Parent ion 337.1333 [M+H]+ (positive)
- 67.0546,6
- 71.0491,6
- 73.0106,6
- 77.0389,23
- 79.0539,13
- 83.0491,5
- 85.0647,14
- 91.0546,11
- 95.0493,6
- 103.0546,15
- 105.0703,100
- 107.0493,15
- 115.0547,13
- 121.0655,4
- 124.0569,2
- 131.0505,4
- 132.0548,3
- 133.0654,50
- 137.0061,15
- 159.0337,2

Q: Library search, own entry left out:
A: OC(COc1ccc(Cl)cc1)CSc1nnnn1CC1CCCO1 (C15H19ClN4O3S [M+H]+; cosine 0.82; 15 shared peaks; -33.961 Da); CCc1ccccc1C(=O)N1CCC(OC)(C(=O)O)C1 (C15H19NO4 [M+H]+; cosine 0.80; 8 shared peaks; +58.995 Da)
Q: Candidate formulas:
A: C15H20N4O3S (+1.2 ppm), C13H17FN8S (-6.2 ppm), C12H22Cl2N6O (+8.4 ppm), C12H24N4O3S2 (-8.8 ppm); 64 CHNOPSFCl formulas within 10 ppm
Q: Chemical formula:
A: C15H20N4O3S
Q: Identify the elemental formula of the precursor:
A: C15H21N4O3S+
Q: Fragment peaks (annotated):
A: 133.0654 C9H9O+, 107.0493 C7H7O+, 105.0703 C8H9+, 103.0546 C8H7+, 77.0389 C6H5+
Q: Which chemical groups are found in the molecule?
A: alcohol; thioether; benzene ring
Q: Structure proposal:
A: OC(COc1ccccc1)CSc1nnnn1CC1CCCO1
Q: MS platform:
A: Bruker timsTOF Pro 2
Q: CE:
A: 40 eV
Q: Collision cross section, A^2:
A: 179.7
